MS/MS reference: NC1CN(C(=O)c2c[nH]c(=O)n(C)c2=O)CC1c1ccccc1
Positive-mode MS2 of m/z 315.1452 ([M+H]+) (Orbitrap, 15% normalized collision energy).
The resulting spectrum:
below 5%: 193.0716 [C8H9N4O2+]	211.0822 [C8H11N4O3+]. 5-30%: 117.0694 [C9H9+]	146.0959 [C10H12N+]	163.1225 [C10H15N2+]. above 30% of base peak: 315.1448 [C16H19N4O3+].
